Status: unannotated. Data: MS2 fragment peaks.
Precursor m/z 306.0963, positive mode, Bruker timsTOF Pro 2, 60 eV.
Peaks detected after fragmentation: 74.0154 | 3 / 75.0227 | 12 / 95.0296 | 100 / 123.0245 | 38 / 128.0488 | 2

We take [M+H]+, so the intact neutral weighs 306.0963 - 1.0073 = 305.0890 Da.
Formula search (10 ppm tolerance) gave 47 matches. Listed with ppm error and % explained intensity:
C14H10F3N5 +0.6 ppm, 100%
C16H16FNO2S +1.5 ppm, 100%
C11H11F4N5O -3.1 ppm, 100%
C9H13F2N7OS +6.5 ppm, 100%
Coverage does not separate C16H16FNO2S from C14H10F3N5; the formula is C16H16FNO2S (+1.5 ppm, RDBE 9).
Fragment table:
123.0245 C7H4FO+, loss of C9H13NOS
95.0296 C6H4F+, loss of C10H13NO2S
75.0227 C6H3+, loss of C10H14FNO2S
74.0154 C6H2+, loss of C10H15FNO2S
Fragment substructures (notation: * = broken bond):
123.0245 *C(=O)c1cccc(F)c1
95.0296 *c1cccc(F)c1
75.0227 *c1cccc(*)c1
74.0154 *c1cccc(*)c1
The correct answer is 3-fluoro-N-[3-(methanesulfinylmethyl)-2-methylphenyl]benzamide, C16H16FNO2S, SMILES Cc1c(CS(C)=O)cccc1NC(=O)c1cccc(F)c1.
